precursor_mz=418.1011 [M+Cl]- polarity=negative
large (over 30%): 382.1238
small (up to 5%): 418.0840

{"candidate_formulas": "C15H16F3N7O2 (-0.2 ppm), C17H22FN3O4S (+0.5 ppm), C12H23ClFN7O2S (+2.7 ppm), C12H17F4N7O3 (-3.1 ppm), C11H23FN7O3PS (+3.2 ppm); 56 CHNOPSFCl formulas within 5 ppm", "formula": "C17H22FN3O4S", "fragments": "382.1238 C17H21FN3O4S-", "neutral_losses": "ClH (hydrogen chloride) to 382.1238", "groups": "sulfonamide; benzene ring; pyrazole; aryl fluoride", "smiles": "C1CC(Cn2cc(NS(=O)(=O)c3ccc(OCC)c(F)c3)cn2)CCO1", "instrument": "Orbitrap ID-X", "collision_energy": "NCE 15%"}
